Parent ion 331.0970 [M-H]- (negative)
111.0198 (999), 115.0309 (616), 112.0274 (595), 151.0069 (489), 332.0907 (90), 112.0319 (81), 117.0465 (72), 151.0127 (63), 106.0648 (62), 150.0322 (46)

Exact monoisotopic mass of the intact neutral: 332.1040. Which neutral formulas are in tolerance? C16H17ClN4O2 (+0.8 ppm), C16H19F3O2S (-4.5 ppm), C9H19F3N6S2 (-6.6 ppm), C8H22Cl2N8S (-6.8 ppm), C11H19F3N2O4S (+7.6 ppm); 81 CHNOPSFCl formulas within 10 ppm. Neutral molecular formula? C16H17ClN4O2. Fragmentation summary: 151.0069 C7H4ClN2-, 115.0309 C7H3N2-, 111.0198 C4H3N2O2-. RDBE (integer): 10. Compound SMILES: CC1(C2CCN(c3c(Cl)cccc3C#N)CC2)NC(=O)NC1=O. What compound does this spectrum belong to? 3-chloro-2-[4-(4-methyl-2,5-dioxoimidazolidin-4-yl)piperidin-1-yl]benzonitrile. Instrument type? Bruker timsTOF Pro 2. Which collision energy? 60 eV. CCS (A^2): 182.4.
